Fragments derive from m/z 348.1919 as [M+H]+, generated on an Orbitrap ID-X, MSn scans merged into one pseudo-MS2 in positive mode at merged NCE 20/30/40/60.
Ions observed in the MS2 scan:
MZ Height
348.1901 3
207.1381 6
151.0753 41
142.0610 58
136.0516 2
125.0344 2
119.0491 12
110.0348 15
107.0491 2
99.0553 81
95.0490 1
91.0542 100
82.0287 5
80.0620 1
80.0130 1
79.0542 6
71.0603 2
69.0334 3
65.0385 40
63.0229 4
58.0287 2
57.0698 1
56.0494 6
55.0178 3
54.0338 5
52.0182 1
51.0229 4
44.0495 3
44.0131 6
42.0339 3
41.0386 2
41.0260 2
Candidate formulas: C18H25N3O4 (+0.3 ppm), C18H31ClFNS (-1.0 ppm), C13H25F4N3O3 (+4.1 ppm), C16H30NO5P (-4.4 ppm); 20 CHNOPSFCl formulas within 5 ppm. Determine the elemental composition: C18H25N3O4. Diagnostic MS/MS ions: 91.0542 = benzyl/tropylium. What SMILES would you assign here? CCCCOc1ccc(C(C)NC(=O)c2cc(=O)[nH]n2C)cc1OC.
